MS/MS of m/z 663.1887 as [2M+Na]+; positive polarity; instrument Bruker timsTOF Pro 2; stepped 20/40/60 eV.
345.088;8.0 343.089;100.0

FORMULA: C16H17FN2O2S
RDBE: 9
